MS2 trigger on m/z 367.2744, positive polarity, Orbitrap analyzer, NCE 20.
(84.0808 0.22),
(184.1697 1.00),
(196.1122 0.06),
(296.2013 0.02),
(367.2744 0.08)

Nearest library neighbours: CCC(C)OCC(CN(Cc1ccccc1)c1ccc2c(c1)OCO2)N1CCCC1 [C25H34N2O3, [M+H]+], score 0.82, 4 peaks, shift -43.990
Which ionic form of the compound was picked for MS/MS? [M+H]+
Exact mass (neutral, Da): 366.2671
What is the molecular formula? C24H34N2O
Which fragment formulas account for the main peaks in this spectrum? 196.1122 C14H14N+, 184.1697 C11H22NO+, 84.0808 C5H10N+
Which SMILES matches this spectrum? CC(C)COCC(CN(Cc1ccccc1)c1ccccc1)N1CCCC1
What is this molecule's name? bepridil
